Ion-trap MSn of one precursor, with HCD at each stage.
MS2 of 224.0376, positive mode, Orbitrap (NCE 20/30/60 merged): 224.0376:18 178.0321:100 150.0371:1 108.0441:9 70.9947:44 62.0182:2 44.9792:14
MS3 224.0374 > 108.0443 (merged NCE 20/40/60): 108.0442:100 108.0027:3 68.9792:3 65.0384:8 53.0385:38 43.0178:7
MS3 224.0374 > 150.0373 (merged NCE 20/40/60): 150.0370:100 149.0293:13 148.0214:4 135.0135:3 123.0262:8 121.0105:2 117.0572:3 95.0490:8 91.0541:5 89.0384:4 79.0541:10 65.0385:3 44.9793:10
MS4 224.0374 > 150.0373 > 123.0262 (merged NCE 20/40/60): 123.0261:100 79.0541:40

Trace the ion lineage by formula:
C10H10NO3S+ -(C2H2O3)-> C8H8NS+ -(CHN)-> C7H7S+
1. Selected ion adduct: [M+H]+
2. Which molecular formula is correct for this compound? C10H9NO3S
3. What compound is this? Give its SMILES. c1(-c2nc(CC(=O)O)cs2)ccc(C)o1
